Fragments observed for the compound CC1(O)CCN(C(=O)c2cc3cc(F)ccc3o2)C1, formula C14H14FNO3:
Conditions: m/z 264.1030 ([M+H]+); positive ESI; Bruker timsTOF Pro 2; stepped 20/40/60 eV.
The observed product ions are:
Peak | m/z | Intensity
---: | ---: | ---:
1 | 264.104 | 0.10
2 | 246.093 | 0.28
3 | 163.020 | 1.00
4 | 107.030 | 0.50
